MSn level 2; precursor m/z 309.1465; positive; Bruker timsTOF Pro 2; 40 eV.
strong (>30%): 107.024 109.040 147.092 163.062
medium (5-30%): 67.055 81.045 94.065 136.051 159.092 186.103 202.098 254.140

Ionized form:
[M+H]+
What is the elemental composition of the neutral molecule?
C16H16N6O
Fragment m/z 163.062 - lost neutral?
C9H10N2
Calc. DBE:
12
Candidate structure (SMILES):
C1(c2ncc(C3CC3)cn2)CN(c2ncnc3onc(C)c23)C1
Name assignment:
5-cyclopropyl-2-(1-{3-methyl-[1,2]oxazolo[5,4-d]pyrimidin-4-yl}azetidin-3-yl)pyrimidine
